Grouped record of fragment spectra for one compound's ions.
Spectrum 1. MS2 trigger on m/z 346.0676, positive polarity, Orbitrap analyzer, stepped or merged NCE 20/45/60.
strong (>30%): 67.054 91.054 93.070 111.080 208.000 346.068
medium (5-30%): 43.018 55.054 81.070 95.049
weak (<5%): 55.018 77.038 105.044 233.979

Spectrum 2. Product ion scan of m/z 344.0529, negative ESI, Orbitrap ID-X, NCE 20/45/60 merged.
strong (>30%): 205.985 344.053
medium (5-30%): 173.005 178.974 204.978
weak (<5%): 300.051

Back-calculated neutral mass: 345.0603 from 346.0676 as [M+H]+; 345.0602 from 344.0529 as [M-H]-.
Neutral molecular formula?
C16H15N3O2S2
Can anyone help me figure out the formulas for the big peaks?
from the [M+H]+ precursor, 208.000 C8H6N3S2+, 111.080 C7H11O+, 93.070 C7H9+, 91.054 C7H7+, 67.054 C5H7+
Compound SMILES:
c12sc(NC(=O)C3OCC4CCCC43)nc1ccc1scnc12
